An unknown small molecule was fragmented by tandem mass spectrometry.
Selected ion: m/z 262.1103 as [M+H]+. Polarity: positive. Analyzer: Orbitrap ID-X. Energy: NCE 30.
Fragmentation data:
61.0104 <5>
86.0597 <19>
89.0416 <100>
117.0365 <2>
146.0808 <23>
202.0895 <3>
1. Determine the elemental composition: C11H19NO4S
2. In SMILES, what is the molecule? CSCC(C)C(=O)N1CCOCC1CC(=O)O
